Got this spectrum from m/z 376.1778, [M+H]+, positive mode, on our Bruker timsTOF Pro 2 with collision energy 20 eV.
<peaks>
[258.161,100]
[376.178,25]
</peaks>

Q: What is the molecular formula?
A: C21H21N5O2
Q: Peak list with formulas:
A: 258.161 C15H20N3O+
Q: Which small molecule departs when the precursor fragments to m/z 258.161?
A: C6H2N2O
Q: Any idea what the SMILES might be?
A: Cc1nn(-c2ccccc2)c(C)c1C1COCCN1C(=O)c1ccc(C#N)[nH]1
